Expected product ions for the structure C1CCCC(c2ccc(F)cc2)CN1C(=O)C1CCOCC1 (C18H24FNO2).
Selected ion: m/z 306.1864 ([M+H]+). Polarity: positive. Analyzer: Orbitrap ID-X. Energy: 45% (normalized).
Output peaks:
| m/z | rel. int. |
|---|---|
| 43.018 | 135 |
| 55.054 | 69 |
| 57.070 | 241 |
| 67.054 | 522 |
| 69.070 | 91 |
| 85.064 | 715 |
| 98.060 | 85 |
| 109.045 | 962 |
| 112.075 | 79 |
| 113.059 | 84 |
| 135.060 | 271 |
| 192.118 | 73 |
| 194.134 | 999 |
| 220.113 | 107 |
| 288.176 | 247 |
| 306.187 | 207 |
